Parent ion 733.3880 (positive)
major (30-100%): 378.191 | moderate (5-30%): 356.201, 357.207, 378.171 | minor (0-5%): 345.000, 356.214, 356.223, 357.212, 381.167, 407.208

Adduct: [2M+Na]+
Neutral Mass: 355.2008
Formula: C19H25N5O2
Precursor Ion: C38H50N10NaO4+
Instrument: Bruker timsTOF Pro 2
Collision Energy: 20/40/60 eV combined
